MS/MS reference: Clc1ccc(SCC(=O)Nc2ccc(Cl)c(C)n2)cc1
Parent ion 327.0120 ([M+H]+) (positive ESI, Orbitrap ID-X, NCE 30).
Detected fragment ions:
143.037 999
156.987 412
183.032 291
327.012 207
309.001 158
142.029 77
184.040 51
98.096 20
